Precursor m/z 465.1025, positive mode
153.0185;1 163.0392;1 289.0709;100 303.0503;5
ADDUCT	[M+H]+
NEUTRAL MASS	464.0955
FORMULA	C21H20O12
PRECURSOR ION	C21H21O12+
FRAGMENTS	303.0503 C15H11O7+, 289.0709 C15H13O6+
NP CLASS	Shikimates and Phenylpropanoids; Flavonoids; Flavanones
NAME	Eriodictyol 7-O-glucuronide
SMILES	O=C1CC(c2ccc(O)c(O)c2)Oc2cc(OC3OC(C(=O)O)C(O)C(O)C3O)cc(O)c21
MAIN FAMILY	Asteraceae
INSTRUMENT	Orbitrap ID-X
COLLISION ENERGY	NCE 20%
